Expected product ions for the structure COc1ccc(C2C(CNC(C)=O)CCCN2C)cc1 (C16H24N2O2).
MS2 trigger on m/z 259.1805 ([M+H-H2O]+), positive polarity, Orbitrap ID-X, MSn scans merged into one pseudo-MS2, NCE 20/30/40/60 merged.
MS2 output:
41.039 8 <C3H5+> | 43.054 9 <C3H7+> | 72.081 95 <C4H10N+> | 77.038 17 <C6H5+> | 95.049 23 <C6H7O+> |
103.054 8 <C8H7+> | 104.049 28 <C7H6N+> | 114.127 100 <C7H16N+> | 118.065 17 <C8H8N+> | 146.060 15 <C9H8NO+> |
157.076 9 | 158.060 50 | 175.087 64 | 217.134 75 <C13H17N2O+> | 259.180 39 <C16H23N2O+>
